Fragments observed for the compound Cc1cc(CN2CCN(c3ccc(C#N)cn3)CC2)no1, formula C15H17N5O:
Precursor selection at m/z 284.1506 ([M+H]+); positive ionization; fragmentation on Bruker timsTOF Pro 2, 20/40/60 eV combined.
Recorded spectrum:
dominant: 103.0300 146.0725 172.0882 201.1145 284.1514
intermediate: 119.0615 120.0571 144.0572 157.0645 186.0909
minor: 76.0194 82.0665 121.0407 130.0418 132.0565 139.0877 156.0578 170.0728 171.0692
